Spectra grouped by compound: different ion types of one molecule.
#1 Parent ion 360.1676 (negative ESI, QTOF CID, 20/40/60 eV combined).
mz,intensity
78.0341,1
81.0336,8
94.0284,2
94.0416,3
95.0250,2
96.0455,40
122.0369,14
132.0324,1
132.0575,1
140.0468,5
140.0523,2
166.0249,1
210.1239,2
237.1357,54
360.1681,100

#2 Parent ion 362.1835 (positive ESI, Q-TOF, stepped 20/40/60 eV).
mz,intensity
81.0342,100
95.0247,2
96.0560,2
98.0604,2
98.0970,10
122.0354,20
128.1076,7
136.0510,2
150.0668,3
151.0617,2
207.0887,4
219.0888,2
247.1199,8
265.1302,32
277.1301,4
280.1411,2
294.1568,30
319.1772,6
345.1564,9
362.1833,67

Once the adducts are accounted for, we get 361.1749 from 360.1676 as [M-H]-, 361.1762 from 362.1835 as [M+H]+.
Assigned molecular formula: C17H23N5O4
For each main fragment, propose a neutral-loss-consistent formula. from the [M+H]+ precursor, 294.1568 C13H20N5O3+, 265.1302 C12H17N4O3+, 122.0354 C5H4N3O+, 98.0970 C6H12N+, 81.0342 C5H5O+
Best-matching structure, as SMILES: N(C(=O)NCc1ccco1)c1cnn(CC(=O)N2CC(C)OC(C)C2)c1
